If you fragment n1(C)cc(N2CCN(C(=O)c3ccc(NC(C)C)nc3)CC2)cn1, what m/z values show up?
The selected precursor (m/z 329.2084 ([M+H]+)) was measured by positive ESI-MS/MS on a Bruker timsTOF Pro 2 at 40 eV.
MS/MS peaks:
93.0455(6) C5H5N2+
121.0402(100) C6H5N2O+
123.0560(5) C6H7N2O+
163.0870(33) C9H11N2O+
Collision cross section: 193.4
